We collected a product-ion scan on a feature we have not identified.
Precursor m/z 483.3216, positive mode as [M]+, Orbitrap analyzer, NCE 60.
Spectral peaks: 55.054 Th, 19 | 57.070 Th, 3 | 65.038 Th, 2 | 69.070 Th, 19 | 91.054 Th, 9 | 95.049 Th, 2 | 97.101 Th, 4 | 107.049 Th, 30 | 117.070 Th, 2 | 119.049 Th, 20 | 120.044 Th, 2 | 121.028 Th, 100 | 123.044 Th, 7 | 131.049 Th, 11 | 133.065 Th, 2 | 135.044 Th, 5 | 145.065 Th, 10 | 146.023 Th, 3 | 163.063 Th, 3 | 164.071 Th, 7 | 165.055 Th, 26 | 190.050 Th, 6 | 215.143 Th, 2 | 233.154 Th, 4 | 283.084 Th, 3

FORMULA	C29H43N2O4+
CLASS	Anilides
SMILES	CCCCCCCCOc1ccccc1C(=O)Nc1ccc(C(=O)OCC[N+](C)(CC)CC)cc1
NAME	Otilonium
